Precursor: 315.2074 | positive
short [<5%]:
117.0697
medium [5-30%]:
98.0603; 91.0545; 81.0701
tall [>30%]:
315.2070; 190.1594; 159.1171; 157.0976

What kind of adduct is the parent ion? [M+H]+. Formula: C19H26N2O2. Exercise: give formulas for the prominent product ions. 190.1594 C13H20N+; 159.1171 C12H15+; 157.0976 C7H13N2O2+. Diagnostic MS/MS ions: 91.0545 = benzyl/tropylium. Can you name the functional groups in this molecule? amide; lactam; benzene ring. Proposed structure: CN(C(=O)C1CCCC(=O)N1)C1CCCCC1c1ccccc1. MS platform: Bruker timsTOF Pro 2. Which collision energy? 20 eV. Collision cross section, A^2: 173.7.
